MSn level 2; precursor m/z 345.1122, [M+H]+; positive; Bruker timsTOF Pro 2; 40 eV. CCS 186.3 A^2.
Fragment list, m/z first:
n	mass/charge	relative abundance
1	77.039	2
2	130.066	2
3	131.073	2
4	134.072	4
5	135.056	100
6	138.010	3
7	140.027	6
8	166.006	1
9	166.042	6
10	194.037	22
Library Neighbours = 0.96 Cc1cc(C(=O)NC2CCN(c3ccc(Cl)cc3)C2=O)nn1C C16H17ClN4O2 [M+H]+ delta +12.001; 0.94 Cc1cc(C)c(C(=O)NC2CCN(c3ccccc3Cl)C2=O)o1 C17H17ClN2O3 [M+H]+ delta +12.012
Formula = C17H17ClN4O2
Smiles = O=C(NC1CCN(c2cccc(Cl)c2)C1=O)c1n[nH]c2c1CCC2
